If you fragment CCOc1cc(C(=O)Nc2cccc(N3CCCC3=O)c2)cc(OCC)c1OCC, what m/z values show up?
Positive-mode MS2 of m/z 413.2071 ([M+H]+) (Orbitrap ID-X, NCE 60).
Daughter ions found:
209.081/100% (C11H13O4+)
181.049/78%
153.018/75%
109.028/40%
203.081/34% (C11H11N2O2+)
127.039/25%
237.112/10% (C13H17O4+)
208.087/9%
81.033/8%
155.070/7%
69.033/5% (C4H5O+)
119.049/4%
99.068/4%
125.060/3%
177.102/3% (C10H13N2O+)
143.034/3%
